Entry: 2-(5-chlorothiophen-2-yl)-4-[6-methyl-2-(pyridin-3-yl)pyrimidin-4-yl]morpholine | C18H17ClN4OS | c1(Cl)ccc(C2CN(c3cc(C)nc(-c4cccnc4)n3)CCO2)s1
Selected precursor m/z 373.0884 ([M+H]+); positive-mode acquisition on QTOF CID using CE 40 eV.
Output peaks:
170.0718 = 31
172.0872 = 12
186.0966 = 13
199.0983 = 46
213.1137 = 29
225.1141 = 39
261.0902 = 29
373.0892 = 100
